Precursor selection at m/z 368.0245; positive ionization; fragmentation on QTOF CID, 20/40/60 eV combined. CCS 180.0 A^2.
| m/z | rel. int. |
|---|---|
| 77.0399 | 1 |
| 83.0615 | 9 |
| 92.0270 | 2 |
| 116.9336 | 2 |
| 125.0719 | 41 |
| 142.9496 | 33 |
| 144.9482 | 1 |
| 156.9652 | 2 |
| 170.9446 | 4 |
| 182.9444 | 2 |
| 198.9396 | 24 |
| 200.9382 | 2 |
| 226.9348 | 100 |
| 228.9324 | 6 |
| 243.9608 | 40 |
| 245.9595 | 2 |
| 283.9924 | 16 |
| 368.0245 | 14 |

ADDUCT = [M+H]+
FORMULA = C14H14BrN3O4
SMILES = Cc1nc(C(C)(C)NC(=O)c2cc(Br)cc(C(=O)O)c2)no1
